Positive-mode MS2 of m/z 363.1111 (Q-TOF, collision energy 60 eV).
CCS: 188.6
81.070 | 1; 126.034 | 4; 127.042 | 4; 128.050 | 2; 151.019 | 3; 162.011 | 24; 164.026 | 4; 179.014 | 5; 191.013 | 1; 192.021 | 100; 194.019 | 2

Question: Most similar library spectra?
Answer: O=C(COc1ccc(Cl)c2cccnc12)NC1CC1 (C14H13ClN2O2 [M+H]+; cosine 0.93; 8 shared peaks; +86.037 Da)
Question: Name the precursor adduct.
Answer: [M+H]+
Question: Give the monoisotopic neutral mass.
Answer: 362.1033
Question: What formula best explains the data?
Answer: C18H19ClN2O4
Question: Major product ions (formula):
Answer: 192.021 C10H7ClNO+; 164.026 C9H7ClN+; 162.011 C9H5ClN+; 127.042 C9H5N+; 126.034 C9H4N+
Question: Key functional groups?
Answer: carboxylic acid, amide, benzene ring, pyridine, aryl chloride
Question: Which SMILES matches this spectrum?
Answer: O=C(COc1ccc(Cl)c2cccnc12)NC1CCC(C(=O)O)CC1
